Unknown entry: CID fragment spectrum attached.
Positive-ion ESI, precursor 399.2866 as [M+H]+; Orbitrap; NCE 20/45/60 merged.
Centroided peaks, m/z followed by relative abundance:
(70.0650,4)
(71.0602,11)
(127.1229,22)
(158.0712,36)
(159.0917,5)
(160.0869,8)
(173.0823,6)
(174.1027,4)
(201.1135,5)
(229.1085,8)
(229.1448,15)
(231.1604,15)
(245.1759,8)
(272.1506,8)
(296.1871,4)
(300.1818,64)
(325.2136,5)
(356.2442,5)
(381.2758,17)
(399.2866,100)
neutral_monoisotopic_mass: 398.2794
Calculated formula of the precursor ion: C22H35N6O+
Fragment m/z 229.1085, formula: C12H13N4O+
Candidate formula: C22H34N6O
Elucidated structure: CCN(CC)c1nc(C(=O)N2CCN(CC(C)C)CC2)nc2nc(C)cc(C)c12
Which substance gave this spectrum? N,N-DIETHYL-5,7-DIMETHYL-2-[4-(2-METHYLPROPYL)PIPERAZINE-1-CARBONYL]PYRIDO[2,3-D]PYRIMIDIN-4-AMINE
